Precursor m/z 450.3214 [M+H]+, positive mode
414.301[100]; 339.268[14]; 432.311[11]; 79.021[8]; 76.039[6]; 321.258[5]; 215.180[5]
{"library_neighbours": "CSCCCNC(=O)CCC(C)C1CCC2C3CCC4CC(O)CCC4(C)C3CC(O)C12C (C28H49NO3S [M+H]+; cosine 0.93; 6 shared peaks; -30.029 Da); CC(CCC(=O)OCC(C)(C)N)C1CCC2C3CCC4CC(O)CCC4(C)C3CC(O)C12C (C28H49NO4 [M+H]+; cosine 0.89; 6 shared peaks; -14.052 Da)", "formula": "C26H43NO5", "class": "Lipids and lipid-like molecules > Steroids and steroid derivatives > Bile acids, alcohols and derivatives", "groups": "carboxylic acid; amide; alcohol; steroid-type tetracycle", "name": "Glycodeoxycholic acid", "smiles": "CC(CCC(=O)NCC(=O)O)C1CCC2C3CCC4CC(O)CCC4(C)C3CC(O)C12C", "reported_from": "Streptomyces nigra, Caenorhabditis elegans", "instrument": "Orbitrap ID-X", "collision_energy": "15% (normalized)"}
